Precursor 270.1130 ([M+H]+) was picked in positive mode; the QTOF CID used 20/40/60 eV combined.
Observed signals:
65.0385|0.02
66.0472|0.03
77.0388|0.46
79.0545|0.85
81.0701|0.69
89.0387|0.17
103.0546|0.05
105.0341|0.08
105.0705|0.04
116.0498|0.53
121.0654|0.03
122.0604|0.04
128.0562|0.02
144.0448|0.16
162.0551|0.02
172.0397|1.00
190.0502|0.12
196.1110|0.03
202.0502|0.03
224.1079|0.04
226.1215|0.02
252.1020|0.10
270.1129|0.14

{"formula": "C16H15NO3", "smiles": "O=C(OC1(C2CC2)CC1)c1coc(-c2ccccc2)n1"}
